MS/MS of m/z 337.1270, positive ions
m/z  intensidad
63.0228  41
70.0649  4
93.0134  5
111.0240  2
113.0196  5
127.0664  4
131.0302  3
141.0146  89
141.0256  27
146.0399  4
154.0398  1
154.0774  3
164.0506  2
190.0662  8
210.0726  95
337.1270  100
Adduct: [M+H]+
Neutral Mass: 336.1198
Formula: C16H15F3N4O
Fragments: 210.0726 C11H10F2NO+; 190.0662 C11H9FNO+; 141.0146 C7H3F2O+; 113.0196 C6H3F2+; 93.0134 C6H2F+
Smiles: Cc1ncnc(N2CCN(C(=O)c3c(F)cccc3F)CC2)c1F
Instrument: Orbitrap ID-X, MSn scans merged into one pseudo-MS2
Collision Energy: merged NCE 20/40/45/60
